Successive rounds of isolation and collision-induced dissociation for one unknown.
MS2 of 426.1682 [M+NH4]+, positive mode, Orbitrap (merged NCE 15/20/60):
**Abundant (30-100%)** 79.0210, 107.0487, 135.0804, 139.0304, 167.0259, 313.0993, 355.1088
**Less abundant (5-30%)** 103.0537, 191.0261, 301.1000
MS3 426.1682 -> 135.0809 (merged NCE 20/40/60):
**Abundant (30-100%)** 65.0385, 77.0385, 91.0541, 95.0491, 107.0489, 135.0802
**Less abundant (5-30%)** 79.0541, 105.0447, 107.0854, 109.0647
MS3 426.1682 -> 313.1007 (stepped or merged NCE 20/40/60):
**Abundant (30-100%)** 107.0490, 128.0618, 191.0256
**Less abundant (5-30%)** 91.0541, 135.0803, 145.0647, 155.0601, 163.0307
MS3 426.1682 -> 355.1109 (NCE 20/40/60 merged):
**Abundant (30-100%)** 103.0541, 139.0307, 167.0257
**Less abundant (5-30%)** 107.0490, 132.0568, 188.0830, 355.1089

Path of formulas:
C21H29ClNO6+ -(C12H18ClNO5)-> C9H11O+
C21H29ClNO6+ -(C2H11NO4)-> C19H18ClO2+
C21H29ClNO6+ -(H9NO3)-> C21H20ClO3+
Formula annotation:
C21H25ClO6
What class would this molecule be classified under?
Organic oxygen compounds > Organooxygen compounds > Carbohydrates and carbohydrate conjugates
Resolved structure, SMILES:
CCOc1ccc(Cc2cc(C3OC(CO)C(O)C(O)C3O)ccc2Cl)cc1
Compound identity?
Dapagliflozin
